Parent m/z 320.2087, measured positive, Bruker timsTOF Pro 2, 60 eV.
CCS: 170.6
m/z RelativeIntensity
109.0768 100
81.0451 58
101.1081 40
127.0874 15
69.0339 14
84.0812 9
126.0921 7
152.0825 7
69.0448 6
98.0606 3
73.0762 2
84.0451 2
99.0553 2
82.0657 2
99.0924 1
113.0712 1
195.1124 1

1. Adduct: [M+H]+
2. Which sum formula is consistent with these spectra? C16H25N5O2
3. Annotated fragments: 127.0874 C6H11N2O+, 109.0768 C6H9N2+, 101.1081 C5H13N2+, 81.0451 C4H5N2+, 69.0339 C4H5O+
4. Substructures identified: amide, urea, pyrazole
5. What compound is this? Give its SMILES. N1(C(=O)C2CC2)CCCN(C(=O)NCCCn2cccn2)CC1
